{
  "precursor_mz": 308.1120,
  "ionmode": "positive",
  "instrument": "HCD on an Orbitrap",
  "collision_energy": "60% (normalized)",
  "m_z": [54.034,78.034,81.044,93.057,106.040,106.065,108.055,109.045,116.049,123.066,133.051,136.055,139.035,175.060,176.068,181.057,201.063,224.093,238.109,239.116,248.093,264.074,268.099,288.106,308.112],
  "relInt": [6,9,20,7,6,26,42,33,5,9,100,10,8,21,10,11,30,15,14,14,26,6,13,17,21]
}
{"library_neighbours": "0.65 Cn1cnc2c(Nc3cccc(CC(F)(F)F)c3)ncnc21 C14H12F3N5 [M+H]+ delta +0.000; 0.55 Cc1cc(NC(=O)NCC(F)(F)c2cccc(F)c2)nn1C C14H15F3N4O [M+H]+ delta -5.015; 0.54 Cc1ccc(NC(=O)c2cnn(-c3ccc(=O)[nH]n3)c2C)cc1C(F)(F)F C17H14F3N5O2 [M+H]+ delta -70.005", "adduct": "[M+H]+", "neutral_mass": "307.1045", "formula": "C14H12F3N5", "smiles": "Cn1ncc2c(Nc3cccc(CC(F)(F)F)c3)ncnc21"}
